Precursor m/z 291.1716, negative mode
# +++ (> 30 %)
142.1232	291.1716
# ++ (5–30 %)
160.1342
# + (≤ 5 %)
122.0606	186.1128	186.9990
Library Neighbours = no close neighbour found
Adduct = [M-H]-
Formula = C16H24N2O3
Precursor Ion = C16H23N2O3-
Smiles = c1ccc(NC(=O)N2CCC(CC)(CO)CC2)cc1OC
Instrument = Orbitrap ID-X
Collision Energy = NCE 20
